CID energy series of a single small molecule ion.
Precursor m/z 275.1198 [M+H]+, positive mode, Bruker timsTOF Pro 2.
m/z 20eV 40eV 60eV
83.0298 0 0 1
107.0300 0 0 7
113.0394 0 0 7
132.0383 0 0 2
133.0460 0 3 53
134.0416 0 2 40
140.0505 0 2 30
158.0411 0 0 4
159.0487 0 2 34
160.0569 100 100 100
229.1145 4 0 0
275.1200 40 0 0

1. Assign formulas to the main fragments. 160.0569 C10H7FN+; 159.0487 C10H6FN+
2. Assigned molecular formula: C15H15FN2O2
3. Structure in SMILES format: O=C(O)C1CCCN1Cc1ccc(F)c2cccnc12
